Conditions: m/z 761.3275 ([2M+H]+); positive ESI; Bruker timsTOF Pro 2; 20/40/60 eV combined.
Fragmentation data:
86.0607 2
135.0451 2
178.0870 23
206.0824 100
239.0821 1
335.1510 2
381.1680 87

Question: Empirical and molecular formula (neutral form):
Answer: C19H20N6O3
Question: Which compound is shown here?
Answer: 2-[(dimethylcarbamoyl)methoxy]-N-[3-(5-methyl-1H-1,2,3,4-tetrazol-1-yl)phenyl]benzamide
Question: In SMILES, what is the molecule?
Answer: Cc1nnnn1-c1cccc(NC(=O)c2ccccc2OCC(=O)N(C)C)c1
